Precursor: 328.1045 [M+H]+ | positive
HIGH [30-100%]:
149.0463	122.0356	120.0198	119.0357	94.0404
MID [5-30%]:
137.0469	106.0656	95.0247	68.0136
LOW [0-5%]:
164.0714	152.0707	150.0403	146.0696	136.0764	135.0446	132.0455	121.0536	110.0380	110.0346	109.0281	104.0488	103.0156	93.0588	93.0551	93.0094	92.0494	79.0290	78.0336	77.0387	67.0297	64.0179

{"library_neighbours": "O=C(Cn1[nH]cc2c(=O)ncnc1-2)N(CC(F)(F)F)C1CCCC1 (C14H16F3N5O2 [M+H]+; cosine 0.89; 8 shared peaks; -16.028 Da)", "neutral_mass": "327.0968", "candidate_formulas": "C15H13N5O4 (+1.4 ppm), C8H10F5N9 (-2.2 ppm), C11H20F2N3O2PS (-3.0 ppm), C13H18FN5S2 (-4.7 ppm), C9H15F2N5O6 (-5.6 ppm); 56 CHNOPSFCl formulas within 10 ppm", "formula": "C15H13N5O4", "diagnostic_ions": "77.0387 = phenyl", "name": "methyl 3-(2-{4-oxo-1H,2H,4H-pyrazolo[3,4-d]pyrimidin-1-yl}acetamido)benzoate", "smiles": "COC(=O)c1cccc(NC(=O)Cn2[nH]cc3c(=O)ncnc2-3)c1", "instrument": "Bruker timsTOF Pro 2", "collision_energy": "60 eV", "ccs": "179.0"}
